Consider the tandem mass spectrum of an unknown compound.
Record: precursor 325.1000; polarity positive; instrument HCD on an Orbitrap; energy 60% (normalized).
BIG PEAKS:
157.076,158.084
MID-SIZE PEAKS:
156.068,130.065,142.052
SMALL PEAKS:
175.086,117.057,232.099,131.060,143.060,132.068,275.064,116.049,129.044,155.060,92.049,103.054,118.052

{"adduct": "[M+H]+", "neutral_mass": "324.0932", "precursor_ion": "C18H17N2O2S+", "fragments": "158.084 C10H10N2+, 157.076 C10H9N2+, 156.068 C10H8N2+", "formula": "C18H16N2O2S", "rdbe": "12", "groups": "ester; methoxy; thioether; benzene ring", "smiles": "COC(=O)c1ccccc1SCc1nc2ccccc2nc1C"}
